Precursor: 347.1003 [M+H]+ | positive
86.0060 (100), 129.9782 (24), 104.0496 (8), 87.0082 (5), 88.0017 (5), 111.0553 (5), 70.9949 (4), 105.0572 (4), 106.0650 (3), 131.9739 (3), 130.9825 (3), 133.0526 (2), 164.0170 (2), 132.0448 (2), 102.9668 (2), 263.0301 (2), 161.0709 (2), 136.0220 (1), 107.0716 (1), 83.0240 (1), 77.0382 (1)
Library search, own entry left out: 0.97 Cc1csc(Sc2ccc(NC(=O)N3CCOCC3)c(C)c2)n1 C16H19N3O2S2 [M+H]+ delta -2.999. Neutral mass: 346.0922. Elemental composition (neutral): C16H18N4OS2. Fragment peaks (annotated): 129.9782 C4H4NS2+, 111.0553 C5H7N2O+, 106.0650 C7H8N+, 105.0572 C7H7N+, 104.0496 C7H6N+, 86.0060 C3H4NS+. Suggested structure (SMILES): Cc1csc(Sc2ccc(NC(=O)N(C)CCC#N)c(C)c2)n1. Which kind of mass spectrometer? Bruker timsTOF Pro 2. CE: 60 eV. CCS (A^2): 178.5.
